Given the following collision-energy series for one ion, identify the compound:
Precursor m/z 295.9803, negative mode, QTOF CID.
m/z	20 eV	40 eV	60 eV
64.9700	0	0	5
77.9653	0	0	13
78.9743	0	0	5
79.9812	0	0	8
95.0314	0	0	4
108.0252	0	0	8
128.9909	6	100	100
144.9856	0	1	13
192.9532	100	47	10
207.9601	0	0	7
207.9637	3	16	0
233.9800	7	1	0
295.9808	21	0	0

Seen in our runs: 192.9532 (C6H3ClFO2S-) tops the low-energy scan, 128.9909 (C6H3ClF-) tops the high-energy scan.
adduct: [M-H]-
fragments: 207.9637 C6H4ClFNO2S-; 192.9532 C6H3ClFO2S-; 128.9909 C6H3ClF-; 77.9653 NO2S-
formula: C9H9ClFNO5S
smiles: O=C(O)C(CO)NS(=O)(=O)c1ccc(F)c(Cl)c1
name: (2R)-2-(3-chloro-4-fluorobenzenesulfonamido)-3-hydroxypropanoic acid
